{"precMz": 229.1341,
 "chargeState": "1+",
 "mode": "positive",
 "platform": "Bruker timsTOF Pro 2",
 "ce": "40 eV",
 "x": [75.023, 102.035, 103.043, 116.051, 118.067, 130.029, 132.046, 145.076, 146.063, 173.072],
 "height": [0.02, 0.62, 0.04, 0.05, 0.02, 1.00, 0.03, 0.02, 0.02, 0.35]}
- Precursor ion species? [M+H-CH3OH]+
- What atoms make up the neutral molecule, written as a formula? C15H20N2O2
- What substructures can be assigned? amide, methoxy, nitrile, benzene ring
- Give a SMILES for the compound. COCCN(CC(C)C)C(=O)c1cccc(C#N)c1
